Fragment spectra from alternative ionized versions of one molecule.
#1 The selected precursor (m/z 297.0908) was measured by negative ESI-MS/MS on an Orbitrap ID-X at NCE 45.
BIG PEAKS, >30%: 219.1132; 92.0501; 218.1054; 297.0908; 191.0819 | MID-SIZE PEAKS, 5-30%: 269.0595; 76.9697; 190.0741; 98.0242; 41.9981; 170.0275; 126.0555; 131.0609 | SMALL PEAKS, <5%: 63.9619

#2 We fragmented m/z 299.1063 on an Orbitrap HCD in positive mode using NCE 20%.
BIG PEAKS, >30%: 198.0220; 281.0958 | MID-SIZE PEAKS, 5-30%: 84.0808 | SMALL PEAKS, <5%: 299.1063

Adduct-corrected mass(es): 298.0981 from 297.0908 as [M-H]-, 298.0990 from 299.1063 as [M+H]+.
State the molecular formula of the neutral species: C13H18N2O4S
Can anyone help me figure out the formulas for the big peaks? from the [M+H]+ precursor, 281.0958 C13H17N2O3S+, 198.0220 C8H8NO3S+, 84.0808 C5H10N+
Give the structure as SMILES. CS(=O)(=O)Nc1ccc(C(=O)NCC2(O)CCC2)cc1
